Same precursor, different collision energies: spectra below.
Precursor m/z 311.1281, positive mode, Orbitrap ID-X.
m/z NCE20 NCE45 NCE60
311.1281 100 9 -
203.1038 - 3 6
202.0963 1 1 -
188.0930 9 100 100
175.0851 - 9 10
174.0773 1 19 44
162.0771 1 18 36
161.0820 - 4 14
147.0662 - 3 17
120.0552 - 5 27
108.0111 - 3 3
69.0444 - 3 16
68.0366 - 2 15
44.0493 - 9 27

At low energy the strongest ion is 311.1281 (C12H19N6O2S+), but at high energy 188.0930 (C9H10N5+) outgrows it.
Adduct	[M+H]+
Fragments	188.0930 C9H10N5+; 174.0773 C8H8N5+; 162.0771 C7H8N5+; 147.0662 C7H7N4+; 120.0552 C6H6N3+; 69.0444 C3H5N2+; 68.0366 C3H4N2+; 44.0493 C2H6N+
Formula	C12H18N6O2S
Smiles	CCCS(=O)(=O)NCCNc1ccc(-n2cccn2)nn1
